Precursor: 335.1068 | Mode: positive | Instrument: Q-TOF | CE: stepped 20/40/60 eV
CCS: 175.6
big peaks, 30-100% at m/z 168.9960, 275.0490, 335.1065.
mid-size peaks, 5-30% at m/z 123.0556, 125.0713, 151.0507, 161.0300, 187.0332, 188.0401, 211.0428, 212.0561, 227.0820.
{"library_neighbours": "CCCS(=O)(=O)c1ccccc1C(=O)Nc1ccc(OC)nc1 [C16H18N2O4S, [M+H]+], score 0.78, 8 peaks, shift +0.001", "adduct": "[M+H]+", "formula": "C16H18N2O4S", "groups": "amide; sulfone; methoxy; benzene ring; pyridine", "smiles": "COc1ccc(NC(=O)c2ccccc2S(=O)(=O)C(C)C)cn1"}
